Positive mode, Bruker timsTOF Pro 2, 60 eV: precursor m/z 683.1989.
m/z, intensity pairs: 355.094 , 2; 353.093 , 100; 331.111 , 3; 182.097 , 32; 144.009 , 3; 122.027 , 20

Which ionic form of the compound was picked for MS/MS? [2M+Na]+
Monoisotopic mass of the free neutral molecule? 330.1038
Deduce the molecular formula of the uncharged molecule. C17H18N2O3S
Main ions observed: 353.093 C17H18N2NaO3S+, 144.009 C3H7NNaO2S+, 122.027 C3H8NO2S+
Deduced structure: CC(NS(C)(=O)=O)C(=O)Nc1ccc2c(c1)Cc1ccccc1-2
